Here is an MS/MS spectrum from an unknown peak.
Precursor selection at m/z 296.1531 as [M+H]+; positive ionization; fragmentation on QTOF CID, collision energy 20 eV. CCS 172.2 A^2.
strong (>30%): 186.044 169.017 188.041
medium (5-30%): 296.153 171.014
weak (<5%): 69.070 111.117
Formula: C15H22ClN3O
Groups: amide; pyrazole; aryl chloride; long alkyl chain
Smiles: O=C(NC1CCCCCCC1)c1[nH]nc(C2CC2)c1Cl
